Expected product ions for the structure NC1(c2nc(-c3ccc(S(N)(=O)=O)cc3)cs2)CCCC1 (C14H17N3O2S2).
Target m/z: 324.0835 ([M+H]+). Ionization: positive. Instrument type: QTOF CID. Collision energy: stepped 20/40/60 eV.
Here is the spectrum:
77.0400 81
93.0526 64
108.0798 55
176.0809 75
176.0851 41
305.0394 37
307.0553 100 C14H15N2O2S2+
CCS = 219.5
